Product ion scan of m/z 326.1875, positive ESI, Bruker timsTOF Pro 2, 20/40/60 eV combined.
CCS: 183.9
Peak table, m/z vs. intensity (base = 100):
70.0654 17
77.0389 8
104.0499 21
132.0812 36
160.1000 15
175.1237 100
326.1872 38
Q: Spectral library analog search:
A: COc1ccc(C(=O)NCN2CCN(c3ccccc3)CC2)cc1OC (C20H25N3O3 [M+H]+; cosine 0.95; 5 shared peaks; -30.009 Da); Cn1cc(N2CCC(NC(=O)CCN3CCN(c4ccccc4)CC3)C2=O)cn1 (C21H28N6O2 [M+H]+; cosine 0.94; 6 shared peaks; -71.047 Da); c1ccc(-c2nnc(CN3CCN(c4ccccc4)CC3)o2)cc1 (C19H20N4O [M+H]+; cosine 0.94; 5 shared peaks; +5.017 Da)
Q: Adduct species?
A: [M+H]+
Q: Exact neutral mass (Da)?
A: 325.1790
Q: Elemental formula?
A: C19H23N3O2
Q: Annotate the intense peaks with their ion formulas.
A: 175.1237 C11H15N2+; 132.0812 C9H10N+; 104.0499 C7H6N+
Q: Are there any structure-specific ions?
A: 77.0389 = phenyl
Q: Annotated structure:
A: COc1ccccc1NC(=O)CN1CCN(c2ccccc2)CC1
